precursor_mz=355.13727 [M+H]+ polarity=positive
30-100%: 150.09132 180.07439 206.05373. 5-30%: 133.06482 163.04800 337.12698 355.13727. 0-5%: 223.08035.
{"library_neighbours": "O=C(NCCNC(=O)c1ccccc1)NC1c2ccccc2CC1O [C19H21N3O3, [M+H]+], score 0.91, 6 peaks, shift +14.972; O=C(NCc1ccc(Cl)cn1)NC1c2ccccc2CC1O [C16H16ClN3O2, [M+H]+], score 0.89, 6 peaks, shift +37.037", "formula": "C16H17F3N4O2", "smiles": "c12ccccc1CC(O)C2NC(=O)NCc1nccn1CC(F)(F)F", "instrument": "Orbitrap ID-X", "collision_energy": "15% (normalized)"}
